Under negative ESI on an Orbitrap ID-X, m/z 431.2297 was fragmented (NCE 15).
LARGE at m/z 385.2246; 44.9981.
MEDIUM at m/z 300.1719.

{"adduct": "[M+HCOO]-", "formula": "C21H30N4O3", "precursor_ion": "C22H31N4O5-", "fragments": "385.2246 C21H29N4O3-, 300.1719 C17H22N3O2-", "smiles": "CN(CC1CCN(C(=O)Nc2ccccc2)CC1)C(=O)CCN1CCCC1=O"}
